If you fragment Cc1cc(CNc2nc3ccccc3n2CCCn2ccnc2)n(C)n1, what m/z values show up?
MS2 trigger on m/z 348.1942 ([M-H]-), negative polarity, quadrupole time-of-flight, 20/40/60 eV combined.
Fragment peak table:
> 30 % at m/z 131.049 [C7H5N3-], 240.126 [C13H14N5-], 280.158 [C16H18N5-].
5–30 % at m/z 67.030 [C3H3N2-], 348.195 [C19H22N7-].
≤ 5 % at m/z 144.058 [C8H6N3-].
Ion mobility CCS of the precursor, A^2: 199.0
